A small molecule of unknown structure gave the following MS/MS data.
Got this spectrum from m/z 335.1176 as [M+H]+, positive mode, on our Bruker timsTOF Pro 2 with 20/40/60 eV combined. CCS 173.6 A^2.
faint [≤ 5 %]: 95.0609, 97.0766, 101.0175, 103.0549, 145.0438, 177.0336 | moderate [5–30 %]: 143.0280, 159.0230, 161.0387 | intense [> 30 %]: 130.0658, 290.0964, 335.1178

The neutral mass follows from [M+H]+ as 335.1176 - 1.0073 = 334.1103 Da.
Entry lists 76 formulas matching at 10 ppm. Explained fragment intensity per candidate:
C15H18N4O3S +1.1 ppm, 100%
C12H19FN4O4S -2.3 ppm, 100%
C13H20FN2O5P +2.8 ppm, 100%
C10H19ClN8OS +3.6 ppm, 100%
C13H23N2O4PS -3.9 ppm, 100%
Result: C15H18N4O3S (+1.1 ppm, RDBE 9). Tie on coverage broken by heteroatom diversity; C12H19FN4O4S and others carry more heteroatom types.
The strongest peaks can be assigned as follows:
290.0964 C14H16N3O2S+, loss of formamide (or NH3 + CO) (CH3NO)
143.0280 C5H7N2OS+, loss of C10H12N2O2
130.0658 C9H8N+, loss of C6H11N3O3S
101.0175 C3H5N2S+, loss of C12H14N2O3
95.0609 C5H7N2+, loss of C10H12N2O3S
Matched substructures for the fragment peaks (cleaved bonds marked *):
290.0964 *C1Cc2ccccc2CN1S(=O)(=O)c1cn(C)c(C)n1
130.0658 *C1Cc2ccccc2CN1*
95.0609 *c1cn(C)c(C)n1
Result: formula C15H18N4O3S, SMILES Cc1nc(S(=O)(=O)N2Cc3ccccc3CC2C(N)=O)cn1C
Stereochemistry: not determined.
